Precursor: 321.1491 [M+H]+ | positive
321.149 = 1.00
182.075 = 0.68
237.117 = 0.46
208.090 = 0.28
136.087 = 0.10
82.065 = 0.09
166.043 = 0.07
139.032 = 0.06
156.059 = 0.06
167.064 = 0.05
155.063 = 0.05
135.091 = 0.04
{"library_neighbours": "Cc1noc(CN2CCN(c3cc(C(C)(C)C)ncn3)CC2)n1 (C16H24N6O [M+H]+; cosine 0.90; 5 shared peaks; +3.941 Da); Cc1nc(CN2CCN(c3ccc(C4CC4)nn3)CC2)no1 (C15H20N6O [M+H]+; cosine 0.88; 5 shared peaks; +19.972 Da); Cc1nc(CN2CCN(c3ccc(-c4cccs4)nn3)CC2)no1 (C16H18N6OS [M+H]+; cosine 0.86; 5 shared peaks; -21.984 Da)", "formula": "C14H20N6OS", "fragments": "237.117 C11H17N4S+, 208.090 C10H14N3S+, 182.075 C8H12N3S+, 136.087 C7H10N3+, 82.065 C5H8N+", "smiles": "CSc1ncc(C)c(N2CCN(Cc3noc(C)n3)CC2)n1", "instrument": "Orbitrap ID-X", "collision_energy": "merged NCE 20/30/60"}
